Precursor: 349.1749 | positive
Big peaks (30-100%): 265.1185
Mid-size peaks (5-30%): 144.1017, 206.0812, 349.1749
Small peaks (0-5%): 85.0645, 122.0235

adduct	[M+H]+
candidate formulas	C8H26Cl2N10O (+2.3 ppm), C18H24N2O5 (-2.6 ppm), C14H20F4N6 (-2.7 ppm), C11H24N8O3S (-4.5 ppm); 26 CHNOPSFCl formulas within 5 ppm
formula	C18H24N2O5
fragments	265.1185 C13H17N2O4+; 206.0812 C11H12NO3+; 144.1017 C7H14NO2+; 122.0235 C6H4NO2+
groups	ester, amide, methoxy, pyridine, piperidine
smiles	COC(=O)C1CCCCN1C(=O)c1ccc(OC2CCOCC2)nc1
instrument	Orbitrap ID-X
collision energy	NCE 20%
